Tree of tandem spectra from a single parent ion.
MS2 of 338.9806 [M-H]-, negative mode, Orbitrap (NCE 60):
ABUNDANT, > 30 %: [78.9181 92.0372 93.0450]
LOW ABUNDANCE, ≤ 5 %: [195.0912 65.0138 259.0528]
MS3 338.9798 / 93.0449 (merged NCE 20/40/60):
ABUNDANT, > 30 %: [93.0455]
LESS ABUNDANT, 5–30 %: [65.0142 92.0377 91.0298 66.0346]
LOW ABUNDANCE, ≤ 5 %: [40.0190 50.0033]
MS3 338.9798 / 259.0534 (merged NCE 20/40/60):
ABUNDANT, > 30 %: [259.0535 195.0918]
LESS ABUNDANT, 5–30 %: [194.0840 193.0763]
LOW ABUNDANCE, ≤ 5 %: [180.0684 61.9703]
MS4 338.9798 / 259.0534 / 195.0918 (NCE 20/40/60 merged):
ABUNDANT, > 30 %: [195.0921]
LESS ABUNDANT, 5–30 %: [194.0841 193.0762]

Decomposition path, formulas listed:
C13H12BrN2O2S-, minus C8H7BrO2S gives C5H5N2-
C13H12BrN2O2S-, minus BrH gives C13H11N2O2S-
Question: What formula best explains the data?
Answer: C13H13BrN2O2S
Question: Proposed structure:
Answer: Cc1cc(Br)c(S(=O)(=O)Nc2ccncc2)cc1C
